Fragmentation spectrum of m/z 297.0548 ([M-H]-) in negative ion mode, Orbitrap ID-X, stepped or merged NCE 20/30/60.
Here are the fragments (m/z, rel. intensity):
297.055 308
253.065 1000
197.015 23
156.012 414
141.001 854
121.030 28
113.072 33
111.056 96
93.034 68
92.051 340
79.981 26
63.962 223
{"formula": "C12H14N2O5S", "smiles": "O=C(CNS(=O)(=O)c1ccc(C(=O)O)cc1)NC1CC1"}
